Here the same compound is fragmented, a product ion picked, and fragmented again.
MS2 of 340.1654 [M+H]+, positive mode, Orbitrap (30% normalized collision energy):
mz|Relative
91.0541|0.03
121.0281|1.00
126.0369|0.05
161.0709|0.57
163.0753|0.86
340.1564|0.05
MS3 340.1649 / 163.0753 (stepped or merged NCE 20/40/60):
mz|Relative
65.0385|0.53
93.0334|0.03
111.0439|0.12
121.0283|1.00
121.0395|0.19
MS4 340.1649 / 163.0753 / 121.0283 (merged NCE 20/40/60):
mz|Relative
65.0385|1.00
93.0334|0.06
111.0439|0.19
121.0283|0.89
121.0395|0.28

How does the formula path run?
C19H22N3O3+, minus C9H11N3O gives C10H11O2+, minus C3H6 gives C7H5O2+
1. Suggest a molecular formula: C19H21N3O3
2. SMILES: CCCCOc1cccc(OCC(=O)Nc2nc3ccccc3[nH]2)c1
